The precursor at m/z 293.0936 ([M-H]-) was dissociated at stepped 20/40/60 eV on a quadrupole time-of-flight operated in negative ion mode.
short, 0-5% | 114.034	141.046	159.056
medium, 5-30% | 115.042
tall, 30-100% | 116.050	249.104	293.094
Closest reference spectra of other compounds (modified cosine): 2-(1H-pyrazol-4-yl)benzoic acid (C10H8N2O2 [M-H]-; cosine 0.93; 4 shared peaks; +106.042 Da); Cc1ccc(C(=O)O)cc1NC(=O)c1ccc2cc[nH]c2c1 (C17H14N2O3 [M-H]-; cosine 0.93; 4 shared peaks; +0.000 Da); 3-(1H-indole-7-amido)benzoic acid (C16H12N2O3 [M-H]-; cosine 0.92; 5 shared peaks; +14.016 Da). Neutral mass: 294.1004. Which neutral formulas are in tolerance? C17H14N2O3 (+1.5 ppm), C14H18ClF3O (+3.6 ppm), C14H21ClF2S (-4.0 ppm), C13H18F3O2P (+4.2 ppm), C13H20ClFO4 (-8.6 ppm); 40 CHNOPSFCl formulas within 10 ppm. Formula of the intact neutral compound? C17H14N2O3. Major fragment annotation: 249.104 C16H13N2O-; 116.050 C8H6N-; 115.042 C8H5N-. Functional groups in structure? carboxylic acid; amide; benzene ring; indole. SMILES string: O=C(O)c1cccc(CNC(=O)c2ccc3[nH]ccc3c2)c1.
